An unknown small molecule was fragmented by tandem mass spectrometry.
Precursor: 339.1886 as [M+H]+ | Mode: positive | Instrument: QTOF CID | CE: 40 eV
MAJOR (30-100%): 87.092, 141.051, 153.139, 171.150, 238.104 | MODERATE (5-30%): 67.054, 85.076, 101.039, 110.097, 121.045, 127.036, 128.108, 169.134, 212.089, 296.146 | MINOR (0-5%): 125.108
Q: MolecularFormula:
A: C18H24F2N2O2
Q: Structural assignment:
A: C(Cc1cc(F)ccc1F)C(=O)N1CCN(C2CCCC2O)CC1
